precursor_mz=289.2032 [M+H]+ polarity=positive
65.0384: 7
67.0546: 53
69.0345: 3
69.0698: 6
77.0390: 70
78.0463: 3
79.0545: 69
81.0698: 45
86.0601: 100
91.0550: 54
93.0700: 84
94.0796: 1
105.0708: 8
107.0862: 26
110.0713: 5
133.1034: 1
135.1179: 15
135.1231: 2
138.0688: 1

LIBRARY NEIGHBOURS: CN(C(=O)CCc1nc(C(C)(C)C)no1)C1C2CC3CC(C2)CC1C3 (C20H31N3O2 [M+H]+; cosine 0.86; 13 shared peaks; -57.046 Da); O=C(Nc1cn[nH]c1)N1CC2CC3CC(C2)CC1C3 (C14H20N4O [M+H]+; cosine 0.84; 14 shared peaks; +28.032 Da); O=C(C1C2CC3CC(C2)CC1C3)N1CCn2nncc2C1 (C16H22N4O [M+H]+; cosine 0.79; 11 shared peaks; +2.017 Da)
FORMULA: C16H24N4O
FRAGMENTS: 107.0862 C8H11+, 93.0700 C7H9+, 91.0550 C7H7+, 86.0601 C4H8NO+, 81.0698 C6H9+, 79.0545 C6H7+, 77.0390 C6H5+, 67.0546 C5H7+
SMILES: C(CCn1cncn1)C(=O)NC1CC2CC1C1CCCC21
INSTRUMENT: Bruker timsTOF Pro 2
COLLISION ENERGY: 60 eV
CCS: 175.8
